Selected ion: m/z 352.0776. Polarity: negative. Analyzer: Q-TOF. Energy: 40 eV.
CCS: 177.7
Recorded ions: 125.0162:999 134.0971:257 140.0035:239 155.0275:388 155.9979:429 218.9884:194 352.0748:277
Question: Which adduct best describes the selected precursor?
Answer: [M-H]-
Question: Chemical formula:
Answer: C17H20ClNO3S
Question: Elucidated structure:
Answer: CCc1cccc(C)c1NS(=O)(=O)c1cc(Cl)c(C)cc1OC
